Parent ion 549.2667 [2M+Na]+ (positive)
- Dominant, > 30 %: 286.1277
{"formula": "C12H17N5O2", "fragments": "286.1277 C12H17N5NaO2+", "instrument": "Bruker timsTOF Pro 2", "collision_energy": "40 eV", "ccs": "229.5"}
